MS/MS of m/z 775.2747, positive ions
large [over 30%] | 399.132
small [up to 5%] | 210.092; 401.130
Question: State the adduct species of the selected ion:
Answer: [2M+Na]+
Question: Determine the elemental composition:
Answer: C22H20N2O4
Question: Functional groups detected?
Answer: amide, lactam, benzene ring
Question: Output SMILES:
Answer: CC(NC(=O)c1cc(=O)c2ccccc2o1)c1ccc(N2CCCC2=O)cc1
Question: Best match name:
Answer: 4-oxo-N-{1-[4-(2-oxopyrrolidin-1-yl)phenyl]ethyl}-4H-chromene-2-carboxamide
Question: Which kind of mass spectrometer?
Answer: Bruker timsTOF Pro 2
Question: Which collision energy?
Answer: 60 eV
Question: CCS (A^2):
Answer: 261.4
